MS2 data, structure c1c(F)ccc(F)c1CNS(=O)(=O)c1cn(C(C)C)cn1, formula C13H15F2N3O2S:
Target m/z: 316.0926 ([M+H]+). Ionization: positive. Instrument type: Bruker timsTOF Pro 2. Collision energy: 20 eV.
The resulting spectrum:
peak 127.0361 / 63 C7H5F2+ | peak 173.0385 / 12 C6H9N2O2S+ | peak 195.0731 / 2 | peak 237.1205 / 4 | peak 274.0461 / 16 C10H10F2N3O2S+ | peak 316.0934 / 100 C13H16F2N3O2S+
